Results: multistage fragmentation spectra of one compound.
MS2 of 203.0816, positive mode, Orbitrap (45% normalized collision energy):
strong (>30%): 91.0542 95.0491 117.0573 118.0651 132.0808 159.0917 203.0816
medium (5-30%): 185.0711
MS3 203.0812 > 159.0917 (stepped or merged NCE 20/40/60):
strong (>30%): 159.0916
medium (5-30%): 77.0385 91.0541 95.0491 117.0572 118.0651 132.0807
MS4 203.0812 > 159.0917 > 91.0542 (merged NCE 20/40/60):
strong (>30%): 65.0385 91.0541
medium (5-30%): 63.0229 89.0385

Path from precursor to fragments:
C11H11N2O2+ -(CO2)-> C10H11N2+
1. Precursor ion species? [M+H]+
2. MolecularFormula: C11H10N2O2
3. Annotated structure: Cc1c(C(=O)O)cnn1-c1ccccc1
